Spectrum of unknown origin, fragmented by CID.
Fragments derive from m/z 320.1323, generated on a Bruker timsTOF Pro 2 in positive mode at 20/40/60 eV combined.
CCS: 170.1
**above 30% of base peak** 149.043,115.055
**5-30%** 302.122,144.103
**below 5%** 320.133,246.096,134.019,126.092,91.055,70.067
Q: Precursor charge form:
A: [M+H]+
Q: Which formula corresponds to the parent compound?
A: C17H21NO3S
Q: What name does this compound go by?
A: 3-[N-cyclopropyl-1-(3,4-dihydro-1H-2-benzothiopyran-1-yl)formamido]-2-methylpropanoic acid
Q: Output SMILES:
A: c12ccccc1C(C(=O)N(CC(C)C(=O)O)C1CC1)SCC2
